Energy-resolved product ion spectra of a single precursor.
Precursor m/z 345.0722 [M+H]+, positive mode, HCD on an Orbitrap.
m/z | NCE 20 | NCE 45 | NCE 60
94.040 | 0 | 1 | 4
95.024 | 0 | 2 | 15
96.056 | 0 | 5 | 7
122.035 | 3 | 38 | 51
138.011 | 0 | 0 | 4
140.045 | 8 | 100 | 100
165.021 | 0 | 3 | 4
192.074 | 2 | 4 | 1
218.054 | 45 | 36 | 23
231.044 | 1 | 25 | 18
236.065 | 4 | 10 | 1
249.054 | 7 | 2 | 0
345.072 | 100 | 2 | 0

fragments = 231.044 C11H8ClN4+, 218.054 C8H7F3N3O+, 122.035 C5H4N3O+, 95.024 C4H3N2O+
formula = C14H12ClF3N4O
smiles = n1cc(C(=O)Nc2ccc(Cl)cc2)c2n1C(C(F)(F)F)CCN2
name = N-(4-chlorophenyl)-7-(trifluoromethyl)-4H,5H,6H,7H-pyrazolo[1,5-a]pyrimidine-3-carboxamide
